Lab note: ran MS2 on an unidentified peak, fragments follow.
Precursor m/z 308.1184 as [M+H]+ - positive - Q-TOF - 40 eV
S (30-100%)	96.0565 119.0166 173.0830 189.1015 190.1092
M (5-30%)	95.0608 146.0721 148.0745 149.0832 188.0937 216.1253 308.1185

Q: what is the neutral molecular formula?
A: C13H17N5O2S
Q: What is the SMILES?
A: c1(Nc2c(C)nn(C3CCS(=O)(=O)C3)c2C)ncccn1
Q: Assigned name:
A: 3-{3,5-dimethyl-4-[(pyrimidin-2-yl)amino]-1H-pyrazol-1-yl}-1lambda6-thiolane-1,1-dione
